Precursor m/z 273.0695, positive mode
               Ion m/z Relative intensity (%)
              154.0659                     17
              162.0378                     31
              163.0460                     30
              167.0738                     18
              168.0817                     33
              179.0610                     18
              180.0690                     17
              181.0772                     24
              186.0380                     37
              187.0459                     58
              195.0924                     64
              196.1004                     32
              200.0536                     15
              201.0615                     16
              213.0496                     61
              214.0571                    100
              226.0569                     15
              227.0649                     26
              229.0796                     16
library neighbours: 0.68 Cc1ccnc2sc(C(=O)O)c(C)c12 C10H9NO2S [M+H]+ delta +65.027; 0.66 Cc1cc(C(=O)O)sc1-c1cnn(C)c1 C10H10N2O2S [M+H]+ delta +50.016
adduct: [M+H]+
formula: C14H12N2O2S
name: 4,6-dimethyl-3-(1H-pyrrol-1-yl)thieno[2,3-b]pyridine-2-carboxylic acid
smiles: Cc1cc(C)c2c(-n3cccc3)c(C(=O)O)sc2n1
instrument: Orbitrap ID-X
collision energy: NCE 60
